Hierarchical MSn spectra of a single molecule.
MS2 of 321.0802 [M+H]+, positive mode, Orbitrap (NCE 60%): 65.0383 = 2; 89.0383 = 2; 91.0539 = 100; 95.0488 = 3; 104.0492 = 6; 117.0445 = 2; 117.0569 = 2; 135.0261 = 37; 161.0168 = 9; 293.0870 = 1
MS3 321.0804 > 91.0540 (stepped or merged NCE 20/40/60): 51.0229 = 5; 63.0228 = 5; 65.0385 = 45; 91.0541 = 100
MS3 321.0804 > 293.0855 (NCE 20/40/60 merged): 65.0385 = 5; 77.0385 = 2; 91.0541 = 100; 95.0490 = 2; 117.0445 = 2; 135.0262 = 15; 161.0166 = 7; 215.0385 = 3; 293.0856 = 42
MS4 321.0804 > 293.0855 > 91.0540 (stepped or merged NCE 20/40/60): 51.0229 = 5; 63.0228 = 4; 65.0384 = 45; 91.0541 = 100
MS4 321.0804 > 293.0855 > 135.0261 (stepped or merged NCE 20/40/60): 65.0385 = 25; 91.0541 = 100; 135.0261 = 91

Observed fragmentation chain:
C17H13N4OS+ -(C10H6N4OS)-> C7H7+
C17H13N4OS+ -(CO)-> C16H13N4S+ -(C9H6N4S)-> C7H7+
Based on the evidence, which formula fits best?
C17H12N4OS
What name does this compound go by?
7-benzyl-3-phenyl-4H-[1,3,4]thiadiazolo[2,3-c][1,2,4]triazin-4-one
Top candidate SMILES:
O=c1c(-c2ccccc2)nnc2sc(Cc3ccccc3)nn12
